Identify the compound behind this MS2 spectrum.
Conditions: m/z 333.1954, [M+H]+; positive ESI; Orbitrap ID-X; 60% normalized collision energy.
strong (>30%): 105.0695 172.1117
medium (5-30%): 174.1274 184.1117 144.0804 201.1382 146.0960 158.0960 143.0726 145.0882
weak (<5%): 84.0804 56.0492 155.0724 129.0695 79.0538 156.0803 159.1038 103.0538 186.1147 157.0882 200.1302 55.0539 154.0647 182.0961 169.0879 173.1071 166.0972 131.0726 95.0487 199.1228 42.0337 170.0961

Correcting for [M+H]+, the parent compound comes out at 333.1954 - 1.0073 = 332.1881 Da.
12 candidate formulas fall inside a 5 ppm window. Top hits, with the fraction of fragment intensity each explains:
C12H22F2N8O -1.0 ppm, 69%
C22H24N2O -2.2 ppm, 100%
C15H21FN8 +2.4 ppm, 99%
Going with C22H24N2O here - most fragments fit it, -2.2 ppm off, RDBE 12.
Working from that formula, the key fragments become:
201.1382 C13H17N2+, loss of C9H8O
184.1117 C13H14N+, loss of C9H11NO
174.1274 C12H16N+, loss of C10H9NO
172.1117 C12H14N+, loss of C10H11NO
158.0960 C11H12N+, loss of C11H13NO
146.0960 C10H12N+, loss of C12H13NO
144.0804 C10H10N+, loss of C12H15NO
143.0726 C10H9N+, loss of C12H16NO
105.0695 C8H9+, loss of C14H16N2O
Which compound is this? 1-(1-ETHYL-1,3,4,6-TETRAHYDRO-5H-AZEPINO[5,4,3-CD]INDOL-5-YL)-2-(2-METHYLPHENYL)-1-ETHANONE, C22H24N2O, SMILES CCn1cc2c3c(cccc31)CN(C(=O)Cc1ccccc1C)CC2.
